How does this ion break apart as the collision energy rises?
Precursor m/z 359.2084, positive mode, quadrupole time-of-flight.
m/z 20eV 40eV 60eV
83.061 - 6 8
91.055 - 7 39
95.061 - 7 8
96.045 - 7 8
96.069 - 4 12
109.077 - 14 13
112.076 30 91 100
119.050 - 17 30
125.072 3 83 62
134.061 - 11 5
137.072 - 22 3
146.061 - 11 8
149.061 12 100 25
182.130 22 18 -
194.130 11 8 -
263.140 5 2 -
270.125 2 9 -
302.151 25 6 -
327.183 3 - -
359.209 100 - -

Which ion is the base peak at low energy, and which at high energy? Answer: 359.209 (C19H27N4O3+) and 112.076 (C6H10NO+), respectively.
What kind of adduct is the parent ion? [M+H]+. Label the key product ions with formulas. 302.151 C16H20N3O3+, 194.130 C10H16N3O+, 182.130 C9H16N3O+, 149.061 C9H9O2+, 146.061 C9H8NO+, 137.072 C7H9N2O+, 134.061 C8H8NO+, 125.072 C6H9N2O+. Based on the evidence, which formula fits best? C19H26N4O3. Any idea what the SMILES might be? COCc1ccccc1C(=O)NCC1OCCN(C)C1c1cncn1C.
